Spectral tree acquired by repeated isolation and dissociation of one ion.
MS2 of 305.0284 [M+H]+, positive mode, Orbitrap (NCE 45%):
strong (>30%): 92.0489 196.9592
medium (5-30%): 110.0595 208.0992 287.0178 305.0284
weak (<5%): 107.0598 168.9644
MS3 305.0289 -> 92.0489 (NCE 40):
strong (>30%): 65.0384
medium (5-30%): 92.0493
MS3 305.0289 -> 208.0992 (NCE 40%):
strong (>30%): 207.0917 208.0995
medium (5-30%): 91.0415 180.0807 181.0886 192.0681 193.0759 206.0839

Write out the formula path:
C14H14BrN2O+ -(C8H8BrNO)-> C6H6N+
C14H14BrN2O+ -(BrH2O)-> C14H12N2+
Candidate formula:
C14H13BrN2O
In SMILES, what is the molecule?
Cc1ccc(C(=O)NCc2cccnc2)cc1Br
